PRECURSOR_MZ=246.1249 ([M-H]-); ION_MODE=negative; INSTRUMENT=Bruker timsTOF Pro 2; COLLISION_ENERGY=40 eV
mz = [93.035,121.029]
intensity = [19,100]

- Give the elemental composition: C13H17N3O2
- double_bond_equivalents: 7
- Structure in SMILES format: COc1ccc(CNCCn2ccnc2)cc1O
